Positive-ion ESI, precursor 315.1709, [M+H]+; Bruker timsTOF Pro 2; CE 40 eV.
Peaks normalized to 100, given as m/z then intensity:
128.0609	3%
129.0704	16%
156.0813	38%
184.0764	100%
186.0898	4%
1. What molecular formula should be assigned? C18H22N2O3
2. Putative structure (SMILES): c12ccccc1c(C)c(C(=O)N1CCOC(COC)C1)c(C)n2
